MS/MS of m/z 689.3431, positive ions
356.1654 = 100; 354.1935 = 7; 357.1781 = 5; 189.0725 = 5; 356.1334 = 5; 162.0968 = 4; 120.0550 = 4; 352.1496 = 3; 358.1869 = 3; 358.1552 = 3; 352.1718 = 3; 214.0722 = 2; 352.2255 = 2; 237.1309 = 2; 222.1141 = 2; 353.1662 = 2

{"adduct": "[2M+Na]+", "neutral_mass": "333.1776", "formula": "C14H22F3N5O", "smiles": "CCc1nncn1CCNC(=O)NC1CCCC(C(F)(F)F)C1", "name": "3-[2-(3-ethyl-4H-1,2,4-triazol-4-yl)ethyl]-1-[3-(trifluoromethyl)cyclohexyl]urea", "instrument": "Bruker timsTOF Pro 2", "collision_energy": "20/40/60 eV combined", "ccs": "248.4"}
